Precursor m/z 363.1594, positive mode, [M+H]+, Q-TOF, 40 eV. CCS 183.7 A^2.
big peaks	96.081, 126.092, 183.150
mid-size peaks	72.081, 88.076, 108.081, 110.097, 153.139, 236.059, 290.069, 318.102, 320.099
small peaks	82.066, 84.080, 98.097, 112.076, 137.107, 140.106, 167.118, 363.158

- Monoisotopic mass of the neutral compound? 362.1510
- For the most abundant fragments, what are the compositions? 318.102 C16H17ClN3O2+; 183.150 C10H19N2O+; 126.092 C7H12NO+; 108.081 C7H10N+; 96.081 C6H10N+
- State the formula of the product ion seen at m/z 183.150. C10H19N2O+
- What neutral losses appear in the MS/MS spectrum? C2H7N (dimethylamine or ethylamine) to 318.102
- Molecular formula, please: C18H23ClN4O2
- Calculate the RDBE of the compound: 9
- Which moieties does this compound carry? tertiary amine, benzene ring, piperidine, morpholine, pyrimidine, aryl chloride
- Predicted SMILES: CCN1CCC2OCCN(Cc3nc4ccc(Cl)cc4c(=O)[nH]3)C2C1
